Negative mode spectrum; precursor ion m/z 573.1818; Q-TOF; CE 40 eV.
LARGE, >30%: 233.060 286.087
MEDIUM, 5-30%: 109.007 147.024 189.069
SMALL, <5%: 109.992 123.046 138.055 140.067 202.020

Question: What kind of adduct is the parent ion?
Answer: [2M-H]-
Question: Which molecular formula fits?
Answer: C11H17N3O4S
Question: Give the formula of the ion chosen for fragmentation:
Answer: C22H33N6O8S2-
Question: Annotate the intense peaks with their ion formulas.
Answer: 233.060 C8H13N2O4S-; 189.069 C7H13N2O2S-; 147.024 C4H7N2O2S-
Question: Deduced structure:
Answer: CC1C2CN(S(=O)(=O)N(C)CCC#N)C1(C(=O)O)C2
Question: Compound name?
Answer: rac-(1R,4S,5S)-2-[(2-cyanoethyl)(methyl)sulfamoyl]-5-methyl-2-azabicyclo[2.1.1]hexane-1-carboxylic acid
